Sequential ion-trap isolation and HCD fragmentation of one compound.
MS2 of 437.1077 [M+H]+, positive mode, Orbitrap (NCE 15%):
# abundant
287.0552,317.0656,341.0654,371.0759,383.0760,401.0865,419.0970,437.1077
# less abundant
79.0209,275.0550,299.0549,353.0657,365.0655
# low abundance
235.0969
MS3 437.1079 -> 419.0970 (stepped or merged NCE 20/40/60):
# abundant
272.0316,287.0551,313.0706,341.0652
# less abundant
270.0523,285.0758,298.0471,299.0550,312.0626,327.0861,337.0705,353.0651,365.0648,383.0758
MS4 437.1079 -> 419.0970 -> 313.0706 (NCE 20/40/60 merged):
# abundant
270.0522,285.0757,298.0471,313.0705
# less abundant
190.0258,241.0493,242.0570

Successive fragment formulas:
C20H21O11+ -(H2O)-> C20H19O10+ -(C3H6O4)-> C17H13O6+
FORMULA	C20H20O11
CLASS	Benzopyrans
SMILES	COc1cc2c(=O)c3c(O)c(C4OC(CO)C(O)C(O)C4O)c(O)cc3oc2cc1O
NAME	7-O-Methylmangiferin
